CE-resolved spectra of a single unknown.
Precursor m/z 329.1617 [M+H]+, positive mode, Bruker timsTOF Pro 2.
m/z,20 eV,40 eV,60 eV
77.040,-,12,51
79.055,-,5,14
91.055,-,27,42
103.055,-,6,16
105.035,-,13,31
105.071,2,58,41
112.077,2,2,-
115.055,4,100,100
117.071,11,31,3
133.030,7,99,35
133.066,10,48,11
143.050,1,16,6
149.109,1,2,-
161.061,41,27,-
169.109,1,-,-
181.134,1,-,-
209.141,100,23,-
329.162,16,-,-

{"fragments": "161.061 C10H9O2+; 143.050 C10H7O+; 133.066 C9H9O+; 133.030 C8H5O2+; 117.071 C9H9+; 115.055 C9H7+; 105.071 C8H9+; 105.035 C7H5O+", "formula": "C17H20N4O3", "smiles": "COC1CN(C(=O)c2ccccc2OC2CC2)CC1c1c[nH]nn1"}
